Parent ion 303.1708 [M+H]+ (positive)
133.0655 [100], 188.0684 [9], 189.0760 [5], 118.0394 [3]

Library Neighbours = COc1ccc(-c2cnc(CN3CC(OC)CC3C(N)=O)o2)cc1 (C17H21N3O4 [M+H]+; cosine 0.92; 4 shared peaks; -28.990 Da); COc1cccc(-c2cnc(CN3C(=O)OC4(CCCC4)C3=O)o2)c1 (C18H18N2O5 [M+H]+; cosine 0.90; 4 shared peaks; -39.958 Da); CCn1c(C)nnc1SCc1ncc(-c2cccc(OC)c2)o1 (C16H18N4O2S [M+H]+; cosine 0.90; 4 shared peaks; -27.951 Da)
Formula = C17H22N2O3
Precursor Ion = C17H23N2O3+
Smiles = COc1ccc(-c2cnc(CN3CCOCC3(C)C)o2)cc1
Instrument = Bruker timsTOF Pro 2
Collision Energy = 40 eV
Ccs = 178.2
